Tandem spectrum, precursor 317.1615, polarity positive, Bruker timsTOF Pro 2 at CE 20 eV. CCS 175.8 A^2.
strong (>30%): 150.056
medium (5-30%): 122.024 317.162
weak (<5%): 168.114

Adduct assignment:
[M+H]+
Possible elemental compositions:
C16H20N4O3 (+2.2 ppm), C13H26F2O4S (+7.1 ppm), C12H26ClFN2O4 (-7.2 ppm), C11H18F2N8O (-9.3 ppm); 36 CHNOPSFCl formulas within 10 ppm
Top-ranked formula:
C16H20N4O3
Note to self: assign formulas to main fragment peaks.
150.056 C8H8NO2+, 122.024 C6H4NO2+
Identify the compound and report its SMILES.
N1(C(=O)c2ccc(OCC)nc2)CCCC(c2nc(C)no2)C1
